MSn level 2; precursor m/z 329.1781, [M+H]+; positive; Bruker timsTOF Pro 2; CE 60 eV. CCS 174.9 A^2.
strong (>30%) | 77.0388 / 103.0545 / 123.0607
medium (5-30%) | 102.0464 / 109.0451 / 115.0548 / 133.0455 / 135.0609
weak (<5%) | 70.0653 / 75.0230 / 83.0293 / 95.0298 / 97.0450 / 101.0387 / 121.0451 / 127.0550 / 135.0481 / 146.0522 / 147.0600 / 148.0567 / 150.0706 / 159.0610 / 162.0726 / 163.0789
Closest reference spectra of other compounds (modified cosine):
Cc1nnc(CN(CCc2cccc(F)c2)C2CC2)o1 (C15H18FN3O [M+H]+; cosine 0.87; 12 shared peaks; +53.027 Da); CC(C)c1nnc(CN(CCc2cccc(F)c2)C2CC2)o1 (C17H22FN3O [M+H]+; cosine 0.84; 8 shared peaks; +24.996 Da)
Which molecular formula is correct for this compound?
C18H21FN4O
Formula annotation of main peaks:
133.0455 C9H6F+; 123.0607 C8H8F+; 109.0451 C7H6F+; 103.0545 C8H7+; 77.0388 C6H5+
Which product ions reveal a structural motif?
109.0451 = fluorobenzyl, 77.0388 = phenyl
2D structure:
O=C(Cn1cc(C2CC2)nn1)N(CCc1cccc(F)c1)C1CC1
